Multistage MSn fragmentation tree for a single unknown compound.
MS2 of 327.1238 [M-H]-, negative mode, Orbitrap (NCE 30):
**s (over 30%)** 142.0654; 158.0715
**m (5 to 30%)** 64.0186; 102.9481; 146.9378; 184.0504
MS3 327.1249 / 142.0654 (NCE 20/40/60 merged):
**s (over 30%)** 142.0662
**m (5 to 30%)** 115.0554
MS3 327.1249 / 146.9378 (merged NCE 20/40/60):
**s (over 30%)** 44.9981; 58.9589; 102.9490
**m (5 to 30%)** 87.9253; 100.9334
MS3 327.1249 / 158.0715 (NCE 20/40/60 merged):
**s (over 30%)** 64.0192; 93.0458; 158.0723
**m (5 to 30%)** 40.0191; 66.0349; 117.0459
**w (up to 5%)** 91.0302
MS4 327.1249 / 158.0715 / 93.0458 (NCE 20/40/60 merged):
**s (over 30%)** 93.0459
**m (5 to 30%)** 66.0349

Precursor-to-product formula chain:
C20H15N4O-, minus C10H7N3O gives C10H8N-
C20H15N4O-, minus C11H7NO gives C9H8N3-, minus C4H3N gives C5H5N2-
FORMULA: C20H16N4O
SMILES: Cc1c(C(=O)Nc2ccc3ccccc3c2)cnn1-c1ccccn1
NAME: 5-methyl-N-(2-naphthyl)-1-(2-pyridinyl)-1H-pyrazole-4-carboxamide
